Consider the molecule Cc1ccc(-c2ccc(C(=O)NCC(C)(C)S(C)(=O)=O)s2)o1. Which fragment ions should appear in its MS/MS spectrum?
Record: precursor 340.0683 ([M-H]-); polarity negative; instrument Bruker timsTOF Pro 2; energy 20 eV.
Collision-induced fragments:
above 30% of base peak: 340.0691 [C15H18NO4S2-], 78.9865 [CH3O2S-]
5-30%: 176.0392 [C6H10NO3S-], 163.0227 [C9H7OS-], 63.9627 [O2S-]
below 5%: 163.0286
CCS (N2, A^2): 185.5
